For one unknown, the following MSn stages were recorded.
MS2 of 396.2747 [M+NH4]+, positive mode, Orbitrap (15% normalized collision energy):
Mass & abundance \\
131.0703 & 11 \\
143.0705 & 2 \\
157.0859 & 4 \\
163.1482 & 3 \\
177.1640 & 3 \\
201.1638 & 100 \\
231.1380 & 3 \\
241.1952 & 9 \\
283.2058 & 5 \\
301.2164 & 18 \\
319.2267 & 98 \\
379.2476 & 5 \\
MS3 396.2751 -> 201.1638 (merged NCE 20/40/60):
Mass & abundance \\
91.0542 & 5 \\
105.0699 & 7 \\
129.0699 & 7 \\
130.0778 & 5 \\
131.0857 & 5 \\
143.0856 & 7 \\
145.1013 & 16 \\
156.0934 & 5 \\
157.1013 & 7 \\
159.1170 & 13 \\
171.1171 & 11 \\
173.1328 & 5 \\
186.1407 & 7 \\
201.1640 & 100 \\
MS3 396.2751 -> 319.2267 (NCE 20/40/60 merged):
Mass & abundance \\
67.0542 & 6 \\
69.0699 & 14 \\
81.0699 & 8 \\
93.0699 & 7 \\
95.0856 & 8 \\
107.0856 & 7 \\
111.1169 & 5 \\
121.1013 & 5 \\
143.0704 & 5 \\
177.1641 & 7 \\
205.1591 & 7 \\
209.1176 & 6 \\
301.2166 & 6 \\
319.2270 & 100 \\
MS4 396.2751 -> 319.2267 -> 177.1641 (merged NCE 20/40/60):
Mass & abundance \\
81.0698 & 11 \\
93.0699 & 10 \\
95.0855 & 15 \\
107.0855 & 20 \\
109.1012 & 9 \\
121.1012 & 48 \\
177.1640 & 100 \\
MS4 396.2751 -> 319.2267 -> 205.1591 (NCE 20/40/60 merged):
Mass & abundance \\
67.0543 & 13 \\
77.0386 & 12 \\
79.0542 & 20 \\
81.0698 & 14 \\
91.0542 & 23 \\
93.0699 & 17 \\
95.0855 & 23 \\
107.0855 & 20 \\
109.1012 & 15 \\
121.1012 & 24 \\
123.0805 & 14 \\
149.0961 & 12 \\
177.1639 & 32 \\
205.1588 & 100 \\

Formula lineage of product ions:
C22H38NO5+ -(C7H17NO5)-> C15H21+
C22H38NO5+ -(C2H7NO2)-> C20H31O3+ -(C7H10O3)-> C13H21+
C22H38NO5+ -(C2H7NO2)-> C20H31O3+ -(C6H10O2)-> C14H21O+
Question: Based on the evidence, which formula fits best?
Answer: C22H34O5
Question: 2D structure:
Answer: CC(=O)OCC1=CCC2C(C)(C)CCCC2(C)C12CCC(C)(CC(=O)O)O2
Question: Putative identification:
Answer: 17-Acetoxygrindelic acid
Question: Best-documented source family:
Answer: Asteraceae
